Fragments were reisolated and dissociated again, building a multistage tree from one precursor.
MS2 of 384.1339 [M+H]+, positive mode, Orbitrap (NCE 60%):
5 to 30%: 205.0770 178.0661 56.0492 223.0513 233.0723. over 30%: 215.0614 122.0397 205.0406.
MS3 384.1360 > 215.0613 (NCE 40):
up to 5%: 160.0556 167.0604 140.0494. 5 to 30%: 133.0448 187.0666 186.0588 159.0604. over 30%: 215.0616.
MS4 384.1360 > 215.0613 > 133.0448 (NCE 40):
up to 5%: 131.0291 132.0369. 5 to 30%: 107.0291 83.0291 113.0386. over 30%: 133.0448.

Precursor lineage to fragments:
C20H19FN3O4+ -(C8H11NO3)-> C12H8FN2O+
Formula	C20H18FN3O4
Smiles	n1c(C(=O)Nc2ccc3c(c2)OCCO3)c(OCC)cn1-c1ccc(F)cc1
